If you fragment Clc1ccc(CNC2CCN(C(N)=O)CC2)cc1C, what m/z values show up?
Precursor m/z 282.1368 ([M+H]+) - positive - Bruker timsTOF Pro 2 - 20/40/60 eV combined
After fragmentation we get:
139.032 100
103.055 18
77.039 13
265.111 12
282.137 9
104.062 7
127.088 5
84.081 3
239.130 2
CCS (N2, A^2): 167.3
